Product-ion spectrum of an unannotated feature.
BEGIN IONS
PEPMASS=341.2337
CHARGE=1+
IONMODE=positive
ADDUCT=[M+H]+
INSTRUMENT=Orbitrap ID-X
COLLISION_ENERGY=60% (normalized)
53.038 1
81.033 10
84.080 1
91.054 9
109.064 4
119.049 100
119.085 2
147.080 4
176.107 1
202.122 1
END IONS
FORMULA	C20H28N4O
GROUPS	amide; tertiary amine; benzene ring; pyrazole
SMILES	Cc1cc(C)n(CCN2CCCN(C(=O)c3ccccc3C)CC2)n1
